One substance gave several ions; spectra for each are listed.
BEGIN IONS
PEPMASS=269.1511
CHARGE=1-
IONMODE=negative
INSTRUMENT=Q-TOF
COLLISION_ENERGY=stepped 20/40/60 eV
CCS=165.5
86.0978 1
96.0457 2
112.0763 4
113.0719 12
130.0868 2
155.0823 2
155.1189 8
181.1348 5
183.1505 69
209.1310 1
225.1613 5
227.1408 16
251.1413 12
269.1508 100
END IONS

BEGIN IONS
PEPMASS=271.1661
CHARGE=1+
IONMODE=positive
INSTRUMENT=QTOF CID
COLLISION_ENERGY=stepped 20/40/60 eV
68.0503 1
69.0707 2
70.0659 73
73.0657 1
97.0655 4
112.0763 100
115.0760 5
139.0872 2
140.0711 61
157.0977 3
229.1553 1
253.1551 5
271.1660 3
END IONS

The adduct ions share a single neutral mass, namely 270.1584 from 269.1511 as [M-H]-; 270.1588 from 271.1661 as [M+H]+.
From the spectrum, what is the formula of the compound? C13H22N2O4. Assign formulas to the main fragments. from the [M+H]+ precursor, 253.1551 C13H21N2O3+; 140.0711 C7H10NO2+; 115.0760 C6H11O2+; 112.0763 C6H10NO+; 70.0659 C4H8N+. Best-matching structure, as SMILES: CC(=O)N1CCCC1C(=O)NC(C)(C)CCC(=O)O.
